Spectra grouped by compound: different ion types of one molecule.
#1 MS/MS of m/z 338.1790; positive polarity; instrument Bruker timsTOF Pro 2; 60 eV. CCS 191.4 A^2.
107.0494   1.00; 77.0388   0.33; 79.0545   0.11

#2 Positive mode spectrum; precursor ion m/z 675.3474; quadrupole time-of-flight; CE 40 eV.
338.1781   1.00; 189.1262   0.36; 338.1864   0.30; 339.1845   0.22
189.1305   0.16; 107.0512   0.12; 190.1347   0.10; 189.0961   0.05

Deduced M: 337.1717 from 338.1790 as [M+H]+, 337.1701 from 675.3474 as [2M+H]+.
Formula: C18H27NO3S
Fragments: from the [2M+H]+ precursor, 338.1781 C18H28NO3S+; 190.1347 C13H18O+; 189.1262 C13H17O+; 107.0512 C4H11OS+
Smiles: N(Cc1cccc(OC2CCCCC2)c1)C1CCCS(=O)(=O)C1
